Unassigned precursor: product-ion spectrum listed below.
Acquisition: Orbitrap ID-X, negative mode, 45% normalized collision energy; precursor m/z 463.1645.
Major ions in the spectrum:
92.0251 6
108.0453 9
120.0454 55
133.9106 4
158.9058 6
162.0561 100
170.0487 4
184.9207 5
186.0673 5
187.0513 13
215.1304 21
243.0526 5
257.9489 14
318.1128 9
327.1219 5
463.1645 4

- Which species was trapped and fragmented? [M-H]-
- Formula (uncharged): C24H25ClN6O2
- Which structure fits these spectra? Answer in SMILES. C=CC(=O)Nc1cccc(Oc2nc(Nc3ccc(N4CCN(C)CC4)cc3)ncc2Cl)c1
